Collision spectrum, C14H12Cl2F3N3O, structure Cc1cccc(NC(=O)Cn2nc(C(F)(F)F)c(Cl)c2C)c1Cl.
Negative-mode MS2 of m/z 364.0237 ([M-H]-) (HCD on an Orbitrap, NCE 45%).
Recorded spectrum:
Ion m/z | Abund | Ion
68.9951 | 5 | CF3-
127.9901 | 10 | 
140.0263 | 4 | 
161.0233 | 4 | 
166.0054 | 4 | C8H5ClNO-
182.9932 | 100 | C5H3ClF3N2-
194.9932 | 2 | C6H3ClF3N2-
197.0088 | 46 | C6H5ClF3N2-
222.9881 | 14 | 
364.0224 | 2 | C14H11Cl2F3N3O-
